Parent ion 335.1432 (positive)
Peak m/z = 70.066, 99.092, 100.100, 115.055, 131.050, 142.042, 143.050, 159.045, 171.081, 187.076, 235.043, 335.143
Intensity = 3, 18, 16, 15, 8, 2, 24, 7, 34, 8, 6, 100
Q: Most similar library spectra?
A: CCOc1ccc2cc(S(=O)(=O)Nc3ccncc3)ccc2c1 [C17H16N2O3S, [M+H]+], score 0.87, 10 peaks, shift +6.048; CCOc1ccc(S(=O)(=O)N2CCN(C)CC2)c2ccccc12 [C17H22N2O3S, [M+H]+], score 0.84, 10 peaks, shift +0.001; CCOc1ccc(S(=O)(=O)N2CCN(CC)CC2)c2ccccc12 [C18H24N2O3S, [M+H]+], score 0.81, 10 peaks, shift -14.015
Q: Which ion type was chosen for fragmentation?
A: [M+H]+
Q: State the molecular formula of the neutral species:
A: C17H22N2O3S
Q: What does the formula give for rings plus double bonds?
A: 8
Q: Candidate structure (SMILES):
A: CCOc1ccc2cc(S(=O)(=O)N3CCN(C)CC3)ccc2c1
Q: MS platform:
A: Bruker timsTOF Pro 2
Q: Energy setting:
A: stepped 20/40/60 eV
Q: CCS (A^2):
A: 183.9
